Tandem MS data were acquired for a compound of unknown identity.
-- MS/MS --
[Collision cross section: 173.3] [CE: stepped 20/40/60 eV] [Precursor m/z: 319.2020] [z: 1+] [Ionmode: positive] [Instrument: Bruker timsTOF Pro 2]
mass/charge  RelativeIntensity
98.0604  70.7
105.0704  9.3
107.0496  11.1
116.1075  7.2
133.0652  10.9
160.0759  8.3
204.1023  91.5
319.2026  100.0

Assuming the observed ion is [M+H]+, M is 319.2020 - 1.0073 = 318.1947 Da.
formula_candidates=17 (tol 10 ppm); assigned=C18H26N2O3; error=+1.2 ppm; rdbe=7
Taking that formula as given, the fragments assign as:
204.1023 C12H14NO2+, loss of C6H13NO
133.0652 C9H9O+, loss of C9H18N2O2
107.0496 C7H7O+, loss of C11H20N2O2
105.0704 C8H9+, loss of C10H18N2O3
98.0604 C5H8NO+, loss of C13H19NO2
Bond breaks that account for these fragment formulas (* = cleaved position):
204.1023 *CCNC(=O)C1COc2ccccc2C1
133.0652 *C1COc2ccccc2C1
Solution: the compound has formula C18H26N2O3 and SMILES CC1(C)CN(CCNC(=O)C2COc3ccccc3C2)CCO1.
Stereoisomers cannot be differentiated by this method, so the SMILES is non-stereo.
